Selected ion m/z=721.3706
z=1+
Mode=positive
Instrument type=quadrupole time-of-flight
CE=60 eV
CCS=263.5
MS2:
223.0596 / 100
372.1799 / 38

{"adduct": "[2M+Na]+", "formula": "C20H23N5O", "groups": "urea, benzene ring, pyridine, pyrazole", "smiles": "c1(NC(=O)N(C)C(C)c2ccc(C)cc2)ccn(Cc2ccccn2)n1"}
